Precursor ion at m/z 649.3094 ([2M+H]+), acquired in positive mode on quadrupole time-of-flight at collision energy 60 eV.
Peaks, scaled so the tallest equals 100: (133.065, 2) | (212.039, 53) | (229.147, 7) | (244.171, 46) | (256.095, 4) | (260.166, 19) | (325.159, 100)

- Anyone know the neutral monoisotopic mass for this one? 324.1508
- Which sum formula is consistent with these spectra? C16H24N2O3S
- Identify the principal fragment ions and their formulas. 244.171 C16H22NO+, 212.039 C9H10NO3S+
- Propose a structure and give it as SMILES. Cc1cc(S(N)(=O)=O)cc(C(=O)N2CCCCCC2C)c1C
